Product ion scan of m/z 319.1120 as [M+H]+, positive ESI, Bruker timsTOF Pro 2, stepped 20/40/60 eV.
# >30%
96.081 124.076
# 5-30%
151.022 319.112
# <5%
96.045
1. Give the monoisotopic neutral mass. 318.1038
2. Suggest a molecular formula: C16H18N2O3S
3. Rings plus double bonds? 9
4. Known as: N-(1-cyclopropyl-5-oxopyrrolidin-3-yl)-2,3-dihydro-1,4-benzoxathiine-2-carboxamide
5. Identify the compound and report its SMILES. O=C(NC1CC(=O)N(C2CC2)C1)C1CSc2ccccc2O1
